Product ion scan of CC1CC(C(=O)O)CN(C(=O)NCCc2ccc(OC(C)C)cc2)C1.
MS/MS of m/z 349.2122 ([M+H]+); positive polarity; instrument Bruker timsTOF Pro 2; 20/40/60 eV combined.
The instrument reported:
TALL (> 30 %): 170.0796 [C8H12NO3+], 289.1594, 331.1993 [C19H27N2O3+] | MEDIUM (5–30 %): 194.0804 [C10H12NO3+], 237.0746
